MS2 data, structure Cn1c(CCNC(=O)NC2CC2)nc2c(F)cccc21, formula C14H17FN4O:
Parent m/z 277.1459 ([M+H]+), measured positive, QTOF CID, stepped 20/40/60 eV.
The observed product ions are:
**Large (over 30%)** 177.083,220.090
**Medium (5 to 30%)** 149.052,164.075,165.083,194.110
**Small (up to 5%)** 122.041,163.068
